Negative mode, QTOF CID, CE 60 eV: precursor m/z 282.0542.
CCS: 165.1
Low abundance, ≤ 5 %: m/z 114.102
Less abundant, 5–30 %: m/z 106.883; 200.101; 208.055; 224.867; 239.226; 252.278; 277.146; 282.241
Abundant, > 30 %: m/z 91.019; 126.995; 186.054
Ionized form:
[M-H]-
How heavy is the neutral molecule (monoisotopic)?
283.0611
Molecular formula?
C13H14ClNO4
How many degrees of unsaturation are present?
7
Functional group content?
carboxylic acid, amide, methoxy, benzene ring, aryl chloride
Translate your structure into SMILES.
COc1cc(Cl)ccc1C(=O)NC1CC(C(=O)O)C1
